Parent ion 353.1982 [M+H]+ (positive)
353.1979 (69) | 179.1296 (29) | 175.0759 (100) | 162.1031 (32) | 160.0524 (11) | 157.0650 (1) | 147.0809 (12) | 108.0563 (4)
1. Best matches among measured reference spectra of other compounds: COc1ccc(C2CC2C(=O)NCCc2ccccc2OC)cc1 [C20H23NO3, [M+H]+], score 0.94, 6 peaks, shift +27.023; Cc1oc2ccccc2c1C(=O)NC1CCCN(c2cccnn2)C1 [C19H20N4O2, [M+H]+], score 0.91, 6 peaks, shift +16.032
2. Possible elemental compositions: C20H24N4O2 (+2.8 ppm), C17H28ClF3N2 (+4.6 ppm), C15H25ClN8 (+5.3 ppm), C16H30ClFN2O3 (-5.6 ppm), C17H25F5N2 (-8.1 ppm); 39 CHNOPSFCl formulas within 10 ppm
3. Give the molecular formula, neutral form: C20H24N4O2
4. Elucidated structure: COc1ccccc1C1CC1C(=O)NC1CCN(c2ncccn2)CC1
5. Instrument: Bruker timsTOF Pro 2
6. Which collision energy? 20 eV
7. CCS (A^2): 183.3
